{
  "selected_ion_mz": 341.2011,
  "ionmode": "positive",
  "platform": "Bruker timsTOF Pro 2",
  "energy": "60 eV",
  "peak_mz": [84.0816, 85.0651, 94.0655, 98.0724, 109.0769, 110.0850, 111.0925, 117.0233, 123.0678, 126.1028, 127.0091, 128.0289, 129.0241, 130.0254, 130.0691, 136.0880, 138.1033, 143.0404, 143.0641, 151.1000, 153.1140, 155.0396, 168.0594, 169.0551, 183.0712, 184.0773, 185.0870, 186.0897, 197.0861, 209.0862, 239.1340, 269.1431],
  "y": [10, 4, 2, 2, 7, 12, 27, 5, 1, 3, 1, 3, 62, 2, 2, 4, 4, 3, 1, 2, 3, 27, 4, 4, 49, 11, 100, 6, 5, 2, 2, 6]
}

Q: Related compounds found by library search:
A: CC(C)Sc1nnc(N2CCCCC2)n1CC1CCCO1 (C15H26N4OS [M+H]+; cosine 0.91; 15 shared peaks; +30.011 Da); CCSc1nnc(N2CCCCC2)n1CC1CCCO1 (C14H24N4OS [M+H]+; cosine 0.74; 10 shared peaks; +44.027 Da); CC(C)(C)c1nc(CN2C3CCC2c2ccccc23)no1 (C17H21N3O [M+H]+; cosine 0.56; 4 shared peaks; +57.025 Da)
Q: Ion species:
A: [M+H]+
Q: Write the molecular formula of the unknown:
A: C16H28N4O2S
Q: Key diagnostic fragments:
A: 84.0816 = tetrahydropyridinium (piperidine type)
Q: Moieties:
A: alcohol; thioether; piperidine
Q: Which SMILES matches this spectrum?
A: CCC(O)CSc1nnc(N2CCCCC2)n1CC1CCCO1
